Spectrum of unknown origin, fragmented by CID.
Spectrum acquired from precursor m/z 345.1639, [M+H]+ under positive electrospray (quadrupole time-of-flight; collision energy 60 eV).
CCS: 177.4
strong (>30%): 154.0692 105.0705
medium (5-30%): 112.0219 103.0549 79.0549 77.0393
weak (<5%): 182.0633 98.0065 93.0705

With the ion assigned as [M+H]+, the free molecule has mass 345.1639 - 1.0073 = 344.1566.
10 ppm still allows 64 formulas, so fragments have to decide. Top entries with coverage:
C12H24N8S2 +0.3 ppm, 100%
C13H23F3N2O5 +2.1 ppm, 100%
C19H24N2O2S +2.3 ppm, 100%
C14H25ClN6S +4.7 ppm, 100%
C11H20F4N6O2 -5.1 ppm, 100%
Peak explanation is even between C19H24N2O2S and C12H24N8S2. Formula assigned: C19H24N2O2S (+2.3 ppm, RDBE 9).
Assign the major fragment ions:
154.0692 C8H12NS+, loss of C11H13NO2
105.0705 C8H9+, loss of C11H16N2O2S
103.0549 C8H7+, loss of C11H18N2O2S
79.0549 C6H7+, loss of C13H18N2O2S
77.0393 C6H5+, loss of C13H20N2O2S; phenyl
Fragment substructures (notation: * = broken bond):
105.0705 *Cc1ccccc1C
103.0549 *Cc1ccccc1C
79.0549 *c1ccccc1*
77.0393 *c1ccccc1*
Everything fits N-methyl-2-(6-methyl-2-oxo-2,3,4,5,6,7-hexahydro-1,3-benzothiazol-3-yl)-N-[(2-methylphenyl)methyl]acetamide, C19H24N2O2S, SMILES Cc1ccccc1CN(C)C(=O)Cn1c2c(sc1=O)CC(C)CC2.
